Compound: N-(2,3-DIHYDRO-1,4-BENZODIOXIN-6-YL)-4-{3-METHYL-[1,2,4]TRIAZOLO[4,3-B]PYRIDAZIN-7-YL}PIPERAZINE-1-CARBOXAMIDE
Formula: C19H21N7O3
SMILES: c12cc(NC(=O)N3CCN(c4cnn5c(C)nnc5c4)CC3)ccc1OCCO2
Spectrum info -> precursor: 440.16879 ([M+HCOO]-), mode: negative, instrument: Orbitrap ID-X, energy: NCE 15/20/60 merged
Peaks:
strong (>30%): 120.04347 217.11970 394.16250 [C19H20N7O3-]
medium (5-30%): 243.09887 174.07766 121.05129 190.10882
weak (<5%): 163.09810
